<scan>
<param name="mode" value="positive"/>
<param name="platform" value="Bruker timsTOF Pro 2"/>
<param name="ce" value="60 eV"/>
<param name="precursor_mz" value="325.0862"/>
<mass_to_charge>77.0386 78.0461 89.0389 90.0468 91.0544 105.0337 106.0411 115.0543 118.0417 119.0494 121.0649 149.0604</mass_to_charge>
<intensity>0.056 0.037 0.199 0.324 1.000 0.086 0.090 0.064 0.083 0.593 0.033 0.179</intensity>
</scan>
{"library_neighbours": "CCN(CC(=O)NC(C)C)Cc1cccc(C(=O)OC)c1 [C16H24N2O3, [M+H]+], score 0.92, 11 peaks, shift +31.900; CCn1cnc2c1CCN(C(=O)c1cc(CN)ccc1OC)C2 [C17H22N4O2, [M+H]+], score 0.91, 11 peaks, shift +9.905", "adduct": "[M+H]+", "neutral_mass": "324.0780", "formula": "C14H16N2O5S", "precursor_ion": "C14H17N2O5S+", "smiles": "COC(=O)c1cccc(CS(=O)(=O)Nc2onc(C)c2C)c1"}
